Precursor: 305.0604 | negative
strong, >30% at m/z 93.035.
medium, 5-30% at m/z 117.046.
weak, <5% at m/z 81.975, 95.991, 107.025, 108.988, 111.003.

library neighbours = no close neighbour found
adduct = [M-H]-
neutral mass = 306.0674
formula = C14H14N2O4S
groups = ester, amide, methoxy, benzene ring, thiazole
name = methyl 4-methyl-2-(2-phenoxyacetamido)-1,3-thiazole-5-carboxylate
smiles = c1ccccc1OCC(=O)Nc1nc(C)c(C(=O)OC)s1
instrument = Bruker timsTOF Pro 2
collision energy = 60 eV
ccs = 174.7
